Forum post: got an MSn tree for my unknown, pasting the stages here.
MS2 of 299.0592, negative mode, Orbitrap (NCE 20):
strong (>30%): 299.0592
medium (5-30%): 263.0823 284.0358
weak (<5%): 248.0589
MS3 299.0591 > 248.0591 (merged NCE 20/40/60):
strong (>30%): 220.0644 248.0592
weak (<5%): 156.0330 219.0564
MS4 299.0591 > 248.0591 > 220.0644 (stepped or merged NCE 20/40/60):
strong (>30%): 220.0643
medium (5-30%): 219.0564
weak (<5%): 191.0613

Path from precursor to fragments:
C16H12ClN2O2- -(CH4Cl)-> C15H8N2O2- -(CO)-> C14H8N2O-
1. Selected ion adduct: [M-H]-
2. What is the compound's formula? C16H13ClN2O2
3. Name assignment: N-(2-chlorophenyl)-5-methoxy-1H-indole-2-carboxamide
4. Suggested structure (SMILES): COc1ccc2[nH]c(C(=O)Nc3ccccc3Cl)cc2c1
